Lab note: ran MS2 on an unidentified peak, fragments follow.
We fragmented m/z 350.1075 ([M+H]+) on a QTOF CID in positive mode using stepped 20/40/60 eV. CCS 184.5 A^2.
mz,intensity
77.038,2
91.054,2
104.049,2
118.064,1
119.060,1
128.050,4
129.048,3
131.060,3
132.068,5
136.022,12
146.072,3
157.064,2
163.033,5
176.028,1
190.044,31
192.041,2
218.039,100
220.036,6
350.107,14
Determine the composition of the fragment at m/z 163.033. C8H7N2S+
Formula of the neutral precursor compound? C18H15N5OS
What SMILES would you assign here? n1ncn(-c2ccccc2)c1SCc1nc(-c2ccc(C)cc2)no1
Compound: 3-(4-methylphenyl)-5-{[(4-phenyl-4H-1,2,4-triazol-3-yl)sulfanyl]methyl}-1,2,4-oxadiazole
